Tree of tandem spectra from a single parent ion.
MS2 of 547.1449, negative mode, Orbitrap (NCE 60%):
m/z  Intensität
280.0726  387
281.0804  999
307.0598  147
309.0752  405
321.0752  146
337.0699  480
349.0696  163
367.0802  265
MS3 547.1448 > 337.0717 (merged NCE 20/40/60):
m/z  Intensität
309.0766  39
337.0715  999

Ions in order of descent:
C26H27O13- -(C7H14O7)-> C19H13O6-
Precursor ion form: [M-H]-. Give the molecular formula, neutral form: C26H28O13. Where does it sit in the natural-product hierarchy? Shikimates and Phenylpropanoids; Flavonoids; Flavones. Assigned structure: O=c1cc(-c2ccccc2)oc2c(C3OCC(O)C(O)C3O)c(O)c(C3OC(CO)C(O)C(O)C3O)c(O)c12. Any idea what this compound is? Chrysin 6-C-glucoside 8-C-arabinoside. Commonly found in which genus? Scutellaria.
